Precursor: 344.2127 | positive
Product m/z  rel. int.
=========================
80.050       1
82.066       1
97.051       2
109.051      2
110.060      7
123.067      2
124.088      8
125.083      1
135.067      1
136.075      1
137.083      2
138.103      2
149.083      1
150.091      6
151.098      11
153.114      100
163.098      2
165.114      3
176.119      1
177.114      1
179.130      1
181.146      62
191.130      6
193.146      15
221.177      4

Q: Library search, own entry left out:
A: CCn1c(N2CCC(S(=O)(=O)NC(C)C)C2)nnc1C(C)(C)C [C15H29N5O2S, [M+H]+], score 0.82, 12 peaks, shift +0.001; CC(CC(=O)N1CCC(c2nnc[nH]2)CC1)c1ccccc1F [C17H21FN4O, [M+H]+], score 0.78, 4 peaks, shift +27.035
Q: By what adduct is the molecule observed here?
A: [M+H]+
Q: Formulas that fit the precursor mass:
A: C12H28ClF2N7 (-2.5 ppm), C15H29N5O2S (+3.6 ppm), C17H30ClN3O2 (+8.1 ppm), C14H28F3N3O3 (-8.3 ppm), C15H32F2NO3P (-9.8 ppm); 24 CHNOPSFCl formulas within 10 ppm
Q: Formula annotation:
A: C15H29N5O2S
Q: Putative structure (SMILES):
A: CCCCc1nnc(N2CCC(S(=O)(=O)NC(C)C)C2)n1CC
Q: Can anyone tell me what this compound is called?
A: 1-(5-butyl-4-ethyl-4H-1,2,4-triazol-3-yl)-N-(propan-2-yl)pyrrolidine-3-sulfonamide
Q: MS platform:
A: Bruker timsTOF Pro 2
Q: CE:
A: 60 eV
